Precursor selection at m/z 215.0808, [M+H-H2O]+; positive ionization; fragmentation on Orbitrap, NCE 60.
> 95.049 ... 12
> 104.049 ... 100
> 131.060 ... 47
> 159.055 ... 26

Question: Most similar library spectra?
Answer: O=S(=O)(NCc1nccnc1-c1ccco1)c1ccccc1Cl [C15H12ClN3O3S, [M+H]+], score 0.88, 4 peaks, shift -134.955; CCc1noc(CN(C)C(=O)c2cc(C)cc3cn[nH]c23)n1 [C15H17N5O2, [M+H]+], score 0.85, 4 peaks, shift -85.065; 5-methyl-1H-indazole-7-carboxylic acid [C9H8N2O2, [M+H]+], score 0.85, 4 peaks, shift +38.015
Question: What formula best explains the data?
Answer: C12H12N2O3
Question: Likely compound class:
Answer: Naphthyridines
Question: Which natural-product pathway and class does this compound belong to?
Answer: Alkaloids / Nicotinic acid alkaloids / Pyridine alkaloids
Question: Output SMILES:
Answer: n1c(C)ccc2c(=O)c(C(=O)O)cn(CC)c12
Question: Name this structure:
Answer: nalidixic acid
